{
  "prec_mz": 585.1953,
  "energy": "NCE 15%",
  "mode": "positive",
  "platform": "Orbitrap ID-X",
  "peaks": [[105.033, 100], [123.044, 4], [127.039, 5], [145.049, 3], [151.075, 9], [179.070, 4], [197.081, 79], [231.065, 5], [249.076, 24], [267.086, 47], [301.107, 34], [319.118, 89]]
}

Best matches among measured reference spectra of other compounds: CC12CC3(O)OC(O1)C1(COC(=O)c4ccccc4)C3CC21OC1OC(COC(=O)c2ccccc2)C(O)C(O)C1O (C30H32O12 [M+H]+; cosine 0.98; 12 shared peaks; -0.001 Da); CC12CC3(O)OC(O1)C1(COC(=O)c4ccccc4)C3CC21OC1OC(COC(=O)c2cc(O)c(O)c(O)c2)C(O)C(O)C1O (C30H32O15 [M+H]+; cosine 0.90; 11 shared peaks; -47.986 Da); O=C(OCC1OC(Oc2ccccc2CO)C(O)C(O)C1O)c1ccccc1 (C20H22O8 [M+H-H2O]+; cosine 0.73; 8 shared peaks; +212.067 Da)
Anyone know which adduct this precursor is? [M+H]+
Determine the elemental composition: C30H32O12
What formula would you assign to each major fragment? 319.118 C17H19O6+, 301.107 C17H17O5+, 267.086 C13H15O6+, 197.081 C10H13O4+, 105.033 C7H5O+
What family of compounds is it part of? Lipids and lipid-like molecules / Prenol lipids
Biosynthetic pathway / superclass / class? Terpenoids; Monoterpenoids
Proper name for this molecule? Benzoylalbiflorin
Structure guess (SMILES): c1cccc(C(=O)OCC2OC(OC34CC5C(O)CC3(C)OC(=O)C54COC(=O)c3ccccc3)C(O)C(O)C2O)c1
